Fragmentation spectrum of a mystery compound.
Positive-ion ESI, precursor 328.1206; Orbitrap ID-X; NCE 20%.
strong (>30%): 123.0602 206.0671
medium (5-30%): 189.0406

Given [M+H]+, one obtains M = 328.1206 - 1.0073 = 327.1133 Da.
Of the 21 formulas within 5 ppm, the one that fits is C16H14FN5O2 (+0.5 ppm, RDBE 12).
Can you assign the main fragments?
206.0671 C8H8N5O2+, loss of C8H7F
189.0406 C8H5N4O2+, loss of C8H10FN
123.0602 C8H8F+, loss of C8H7N5O2
Thus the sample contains N-[1-(4-FLUOROPHENYL)ETHYL]-2-[5-(PYRAZIN-2-YL)-1,3,4-OXADIAZOL-2-YL]ACETAMIDE (C16H14FN5O2), drawn as CC(NC(=O)Cc1nnc(-c2cnccn2)o1)c1ccc(F)cc1.
